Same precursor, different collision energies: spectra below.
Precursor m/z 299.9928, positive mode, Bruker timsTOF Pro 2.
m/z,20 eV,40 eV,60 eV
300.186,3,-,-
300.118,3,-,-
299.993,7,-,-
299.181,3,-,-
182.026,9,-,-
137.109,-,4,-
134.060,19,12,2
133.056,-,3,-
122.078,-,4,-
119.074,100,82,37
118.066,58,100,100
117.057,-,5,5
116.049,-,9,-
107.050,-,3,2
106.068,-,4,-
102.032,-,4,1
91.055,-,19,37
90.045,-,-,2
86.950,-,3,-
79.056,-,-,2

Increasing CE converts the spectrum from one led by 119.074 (C8H9N+) to one led by 118.066 (C8H8N+).
Q: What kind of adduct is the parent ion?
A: [M+H]+
Q: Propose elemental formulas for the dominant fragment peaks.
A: 119.074 C8H9N+; 118.066 C8H8N+; 91.055 C7H7+
Q: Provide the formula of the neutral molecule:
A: C12H10ClNO2S2
Q: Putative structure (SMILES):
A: O=S(=O)(c1ccc(Cl)s1)N1CCc2ccccc21
Q: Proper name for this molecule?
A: 1-[(5-chlorothiophen-2-yl)sulfonyl]-2,3-dihydro-1H-indole
